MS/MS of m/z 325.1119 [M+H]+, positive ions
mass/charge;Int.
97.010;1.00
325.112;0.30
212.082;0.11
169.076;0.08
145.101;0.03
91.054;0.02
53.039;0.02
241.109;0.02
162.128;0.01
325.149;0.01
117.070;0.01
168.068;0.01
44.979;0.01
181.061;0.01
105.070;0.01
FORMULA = C17H16N4OS
SMILES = O=C(NCc1cccs1)NCc1cccnc1-c1cccnc1
INSTRUMENT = Orbitrap ID-X
COLLISION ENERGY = NCE 20/30/60 merged
